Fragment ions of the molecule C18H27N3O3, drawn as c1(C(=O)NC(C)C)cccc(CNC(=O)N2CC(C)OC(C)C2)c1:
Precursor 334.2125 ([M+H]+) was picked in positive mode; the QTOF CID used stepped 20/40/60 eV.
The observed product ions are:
116.1081,100% (C6H14NO+)
98.0976,43% (C6H12N+)
219.1138,33% (C12H15N2O2+)
275.1400,32% (C15H19N2O3+)
114.0923,16% (C6H12NO+)
334.2139,14% (C18H28N3O3+)
119.0500,14% (C8H7O+)
91.0554,12% (C7H7+)
160.0403,10% (C9H6NO2+)
177.0668,6% (C9H9N2O2+)
89.0397,4% (C7H5+)
134.0612,4% (C8H8NO+)
96.0817,2% (C6H10N+)
CCS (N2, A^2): 186.0
